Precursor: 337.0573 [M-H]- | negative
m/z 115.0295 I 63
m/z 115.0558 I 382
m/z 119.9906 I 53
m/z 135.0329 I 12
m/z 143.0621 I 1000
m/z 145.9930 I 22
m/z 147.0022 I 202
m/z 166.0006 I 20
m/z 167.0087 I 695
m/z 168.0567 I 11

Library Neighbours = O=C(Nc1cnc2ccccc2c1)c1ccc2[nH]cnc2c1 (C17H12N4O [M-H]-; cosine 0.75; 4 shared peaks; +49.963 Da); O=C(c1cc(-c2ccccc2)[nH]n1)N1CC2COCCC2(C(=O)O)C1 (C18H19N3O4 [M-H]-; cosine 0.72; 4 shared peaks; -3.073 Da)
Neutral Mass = 338.0638
Formula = C17H11FN4OS
Groups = amide; benzene ring; pyrazole; thiazole; aryl fluoride
Smiles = O=C(Nc1nc2ccc(F)cc2s1)c1c[nH]nc1-c1ccccc1
Instrument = Bruker timsTOF Pro 2
Collision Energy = 60 eV
Ccs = 178.8
